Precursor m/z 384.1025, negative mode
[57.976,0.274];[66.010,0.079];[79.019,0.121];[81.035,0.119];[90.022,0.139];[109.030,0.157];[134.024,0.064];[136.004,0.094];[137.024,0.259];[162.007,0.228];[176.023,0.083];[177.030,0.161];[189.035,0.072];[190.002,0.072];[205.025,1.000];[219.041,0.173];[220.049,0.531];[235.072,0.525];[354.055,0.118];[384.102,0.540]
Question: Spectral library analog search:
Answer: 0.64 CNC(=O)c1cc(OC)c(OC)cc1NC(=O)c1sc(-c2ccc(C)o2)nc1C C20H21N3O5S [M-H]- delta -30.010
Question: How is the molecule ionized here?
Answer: [M-H]-
Question: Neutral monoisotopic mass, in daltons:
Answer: 385.1096
Question: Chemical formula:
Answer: C19H19N3O4S
Question: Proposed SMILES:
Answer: COc1cc(C(=O)Nc2nnc(Cc3ccccc3)s2)cc(OC)c1OC
Question: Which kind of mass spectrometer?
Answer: Orbitrap ID-X, MSn scans merged into one pseudo-MS2
Question: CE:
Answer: NCE 20/40/45/60 merged
